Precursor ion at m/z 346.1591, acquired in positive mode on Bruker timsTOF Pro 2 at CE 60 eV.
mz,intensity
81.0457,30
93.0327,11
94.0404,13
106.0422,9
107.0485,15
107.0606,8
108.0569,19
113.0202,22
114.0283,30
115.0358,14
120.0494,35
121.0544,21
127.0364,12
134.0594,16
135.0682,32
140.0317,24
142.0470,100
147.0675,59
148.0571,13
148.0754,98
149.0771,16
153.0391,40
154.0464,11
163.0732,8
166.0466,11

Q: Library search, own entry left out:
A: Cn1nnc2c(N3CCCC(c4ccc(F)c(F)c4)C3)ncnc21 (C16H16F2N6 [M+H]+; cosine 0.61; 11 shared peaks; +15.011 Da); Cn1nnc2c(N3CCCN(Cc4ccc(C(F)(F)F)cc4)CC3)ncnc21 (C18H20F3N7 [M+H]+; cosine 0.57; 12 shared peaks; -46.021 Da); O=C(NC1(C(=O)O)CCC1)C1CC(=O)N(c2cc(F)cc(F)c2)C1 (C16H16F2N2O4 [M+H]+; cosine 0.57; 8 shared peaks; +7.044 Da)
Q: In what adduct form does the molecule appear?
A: [M+H]+
Q: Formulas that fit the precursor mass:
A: C16H17F2N7 (+1.4 ppm), C14H23N3O7 (-5.1 ppm), C10H28ClN7S2 (-5.2 ppm), C15H21F2N3O4 (+5.2 ppm); 59 CHNOPSFCl formulas within 10 ppm
Q: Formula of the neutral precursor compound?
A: C16H17F2N7
Q: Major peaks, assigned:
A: 153.0391 C8H5F2N+, 142.0470 C7H6F2N+, 114.0283 C6H4F2+
Q: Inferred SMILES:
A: Cn1nnc2c(N3CCCN(c4ccc(F)c(F)c4)CC3)ncnc21
Q: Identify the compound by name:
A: 1-(3,4-difluorophenyl)-4-{3-methyl-3H-[1,2,3]triazolo[4,5-d]pyrimidin-7-yl}-1,4-diazepane
